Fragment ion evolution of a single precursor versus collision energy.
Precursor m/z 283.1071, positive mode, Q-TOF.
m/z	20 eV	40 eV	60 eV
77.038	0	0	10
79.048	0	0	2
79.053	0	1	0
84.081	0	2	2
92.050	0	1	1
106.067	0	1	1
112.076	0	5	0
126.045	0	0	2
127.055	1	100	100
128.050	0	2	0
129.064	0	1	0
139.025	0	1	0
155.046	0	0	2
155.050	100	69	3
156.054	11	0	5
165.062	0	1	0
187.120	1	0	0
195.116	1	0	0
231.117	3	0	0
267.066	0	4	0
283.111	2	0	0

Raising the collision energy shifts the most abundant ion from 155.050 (C11H7O+) to 127.055 (C10H7+).
adduct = [M+H]+
fragments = 155.050 C11H7O+, 127.055 C10H7+, 77.038 C6H5+
formula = C16H14N2O3
smiles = O=C1CCC(NC(=O)c2ccc3ccccc3c2)C(=O)N1
